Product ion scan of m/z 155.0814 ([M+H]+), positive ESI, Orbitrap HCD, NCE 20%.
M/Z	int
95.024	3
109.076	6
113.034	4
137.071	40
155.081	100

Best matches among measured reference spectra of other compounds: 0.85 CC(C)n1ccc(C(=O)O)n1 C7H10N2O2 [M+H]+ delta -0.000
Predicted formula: C7H10N2O2
Identify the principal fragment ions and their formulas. 137.071 C7H9N2O+, 113.034 C4H5N2O2+, 109.076 C6H9N2+
Annotated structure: CCc1cc(C(=O)O)nn1C
